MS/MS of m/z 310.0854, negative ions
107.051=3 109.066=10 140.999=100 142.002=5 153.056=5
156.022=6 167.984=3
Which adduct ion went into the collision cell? [M-H]-
What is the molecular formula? C15H18ClNO4
Major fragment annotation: 156.022 C7H7ClNO-; 153.056 C8H9O3-; 109.066 C7H9O-; 107.051 C7H7O-
Q: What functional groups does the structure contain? carboxylic acid, amide, methoxy, benzene ring, aryl chloride
Structure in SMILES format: COc1ccc(Cl)cc1NC(=O)CC1(C(=O)O)CCCC1
MS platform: Bruker timsTOF Pro 2
CE: 40 eV
Collision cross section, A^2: 170.8
